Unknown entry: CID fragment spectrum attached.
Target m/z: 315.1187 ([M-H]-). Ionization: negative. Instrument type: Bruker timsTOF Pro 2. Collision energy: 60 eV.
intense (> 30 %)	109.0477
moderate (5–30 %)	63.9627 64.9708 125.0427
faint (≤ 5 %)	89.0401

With [M-H]- as the ion type, we get M = 315.1187 + 1.0073 = 316.1260.
Mass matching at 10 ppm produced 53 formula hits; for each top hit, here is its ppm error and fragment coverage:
C14H21FN2O3S +0.9 ppm, 100%
C11H22F2N2O4S -2.7 ppm, 96%
C8H22FN6O2PS +4.2 ppm, 96%
C12H26FO4PS -4.3 ppm, 96%
C9H24N4O4S2 +6.6 ppm, 92%
Fragment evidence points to C14H21FN2O3S; deviation +0.9 ppm, 5 rings plus double bonds.
Sub-formulas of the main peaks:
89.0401 C7H5-, loss of C7H15FN2O3S
64.9708 HO2S-, loss of C14H19FN2O
63.9627 O2S-, loss of C14H20FN2O
Substructures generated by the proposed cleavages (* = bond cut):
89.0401 *c1ccc(C)c(*)c1
Formula C14H21FN2O3S - structure Cc1ccc(F)cc1S(=O)(=O)NCC(C)N1CCOCC1.
Stereo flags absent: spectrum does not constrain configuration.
